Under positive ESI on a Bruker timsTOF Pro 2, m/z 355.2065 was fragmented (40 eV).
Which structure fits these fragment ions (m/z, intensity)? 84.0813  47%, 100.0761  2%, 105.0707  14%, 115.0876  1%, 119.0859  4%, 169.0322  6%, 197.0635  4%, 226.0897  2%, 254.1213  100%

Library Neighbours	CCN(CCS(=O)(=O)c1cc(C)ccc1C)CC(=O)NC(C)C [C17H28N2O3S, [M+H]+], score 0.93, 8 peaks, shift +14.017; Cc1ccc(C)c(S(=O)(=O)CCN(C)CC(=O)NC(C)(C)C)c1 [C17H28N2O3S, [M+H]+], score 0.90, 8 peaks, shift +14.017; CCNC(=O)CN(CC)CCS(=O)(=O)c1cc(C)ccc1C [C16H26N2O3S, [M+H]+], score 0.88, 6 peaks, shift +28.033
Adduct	[M+H]+
Neutral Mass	354.1977
Candidate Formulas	C26H26O (+2.4 ppm), C14H30N2O8 (-2.8 ppm), C16H24F2N6O (+3.6 ppm), C20H28F2O3 (-4.0 ppm), C18H30N2O3S (+4.3 ppm); 41 CHNOPSFCl formulas within 10 ppm
Formula	C18H30N2O3S
Fragments	254.1213 C13H20NO2S+, 105.0707 C8H9+, 84.0813 C5H10N+
Rdbe	5
Smiles	CCN(CCS(=O)(=O)c1cc(C)ccc1C)CC(=O)NC(C)(C)C
Name	N-tert-butyl-2-{[2-(2,5-dimethylbenzenesulfonyl)ethyl](ethyl)amino}acetamide
